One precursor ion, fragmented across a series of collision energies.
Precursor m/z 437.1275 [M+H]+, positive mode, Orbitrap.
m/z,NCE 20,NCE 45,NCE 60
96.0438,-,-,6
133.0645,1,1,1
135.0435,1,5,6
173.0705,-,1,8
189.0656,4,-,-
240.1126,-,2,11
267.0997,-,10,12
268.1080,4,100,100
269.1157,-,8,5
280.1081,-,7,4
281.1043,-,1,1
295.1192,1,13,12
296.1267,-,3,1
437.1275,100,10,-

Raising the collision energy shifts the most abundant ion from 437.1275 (C22H21N4O4S+) to 268.1080 (C15H14N3O2+).
What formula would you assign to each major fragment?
295.1192 C16H15N4O2+; 268.1080 C15H14N3O2+; 240.1126 C14H14N3O+
Formula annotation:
C22H20N4O4S
Predicted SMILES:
COc1ccc(-c2cc3nc4c(c(=O)n3[nH]2)CN(S(=O)(=O)c2ccccc2)CC4)cc1
